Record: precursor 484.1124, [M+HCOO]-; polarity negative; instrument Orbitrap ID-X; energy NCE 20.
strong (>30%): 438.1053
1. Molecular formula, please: C23H16F3N3O3
2. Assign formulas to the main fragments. 438.1053 C23H15F3N3O3-
3. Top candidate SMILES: O=C(Nc1cccc(C(F)(F)F)c1)c1cccc2cc(Oc3cc(CO)ncn3)ccc12
